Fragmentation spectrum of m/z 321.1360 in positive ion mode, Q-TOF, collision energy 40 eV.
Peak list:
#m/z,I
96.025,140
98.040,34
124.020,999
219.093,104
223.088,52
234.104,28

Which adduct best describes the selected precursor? [M+H]+. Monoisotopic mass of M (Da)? 320.1285. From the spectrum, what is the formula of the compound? C15H17FN4O3. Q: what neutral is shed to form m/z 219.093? C3H6N2O2. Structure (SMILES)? Cc1noc(CC2(O)CCCN(C(=O)c3ccncc3F)C2)n1.
